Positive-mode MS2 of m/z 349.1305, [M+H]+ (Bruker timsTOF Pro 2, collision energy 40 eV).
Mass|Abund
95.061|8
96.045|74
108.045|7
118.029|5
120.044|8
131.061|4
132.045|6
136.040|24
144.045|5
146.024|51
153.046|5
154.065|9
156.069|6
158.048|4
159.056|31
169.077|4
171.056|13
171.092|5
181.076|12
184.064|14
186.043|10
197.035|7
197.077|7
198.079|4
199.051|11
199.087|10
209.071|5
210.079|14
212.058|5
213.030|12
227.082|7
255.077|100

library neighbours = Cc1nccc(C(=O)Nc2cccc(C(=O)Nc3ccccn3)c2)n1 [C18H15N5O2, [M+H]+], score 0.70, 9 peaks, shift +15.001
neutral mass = 348.1222
formula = C19H16N4O3
fragments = 255.077 C14H11N2O3+; 146.024 C8H4NO2+; 96.045 C5H6NO+
groups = amide, benzene ring, pyridine
smiles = O=C(Nc1ccncc1)c1cccc(NC(=O)c2conc2C2CC2)c1
